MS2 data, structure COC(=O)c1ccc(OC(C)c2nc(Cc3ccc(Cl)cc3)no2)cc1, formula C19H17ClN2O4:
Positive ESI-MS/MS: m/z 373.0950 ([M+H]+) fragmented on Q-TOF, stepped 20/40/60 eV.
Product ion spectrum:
mz=89.0393 | height=7 / mz=91.0549 | height=5 / mz=103.0185 | height=4 / mz=119.0500 | height=5 / mz=121.0289 | height=8 / mz=125.0159 | height=100 / mz=131.0611 | height=4 / mz=132.0691 | height=16 / mz=135.0447 | height=4 / mz=151.0763 | height=5 / mz=153.0556 | height=6 / mz=166.0299 | height=4 / mz=167.0378 | height=13 / mz=179.0713 | height=20 / mz=193.0535 | height=7 / mz=222.0562 | height=5 / mz=341.0695 | height=4 / mz=373.0952 | height=5
